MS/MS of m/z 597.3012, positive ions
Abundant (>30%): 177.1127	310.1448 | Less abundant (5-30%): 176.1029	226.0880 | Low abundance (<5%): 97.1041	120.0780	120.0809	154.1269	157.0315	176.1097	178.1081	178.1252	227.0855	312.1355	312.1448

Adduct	[2M+Na]+
Formula	C14H25NO3S
Fragments	310.1448 C14H25NNaO3S+; 226.0880 C9H17NNaO2S+; 176.1097 C8H18NOS+; 176.1029 C9H15NNaO+; 157.0315 C7H9O2S+
Smiles	CC1OCCC1S(=O)C(C)C(=O)NC1CCCCC1
Instrument	Bruker timsTOF Pro 2
Collision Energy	40 eV
Ccs	250.1
